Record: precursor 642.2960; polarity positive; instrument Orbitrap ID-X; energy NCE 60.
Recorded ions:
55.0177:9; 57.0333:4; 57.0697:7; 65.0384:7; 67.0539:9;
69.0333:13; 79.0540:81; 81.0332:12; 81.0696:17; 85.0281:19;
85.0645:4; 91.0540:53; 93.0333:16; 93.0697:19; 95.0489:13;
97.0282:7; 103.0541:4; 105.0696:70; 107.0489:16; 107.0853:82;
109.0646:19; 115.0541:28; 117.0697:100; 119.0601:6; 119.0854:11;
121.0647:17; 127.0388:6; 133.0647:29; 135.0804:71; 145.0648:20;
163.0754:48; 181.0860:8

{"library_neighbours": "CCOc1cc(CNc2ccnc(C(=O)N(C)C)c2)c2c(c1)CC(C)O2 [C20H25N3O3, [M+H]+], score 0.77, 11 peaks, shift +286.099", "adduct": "[M+NH4]+", "candidate_formulas": "C27H44O16 (-1.2 ppm), C25H52Cl2FN4O2PS2 (-1.4 ppm), C26H42F2N4O9S (-3.0 ppm); 355 CHNOPSFCl formulas within 5 ppm", "formula": "C27H44O16", "class": "Prenol lipids / Terpene glycosides", "np_class": "Terpenoids > Monoterpenoids", "groups": "ester, alcohol, glycoside", "smiles": "CC(C)CC(=O)OC1OC=C(COC2OC(COC3OC(CO)C(O)C(O)C3O)C(O)C(O)C2O)C2CC(O)C(CO)C12", "name": "Kanokoside D", "main_family": "Caprifoliaceae"}
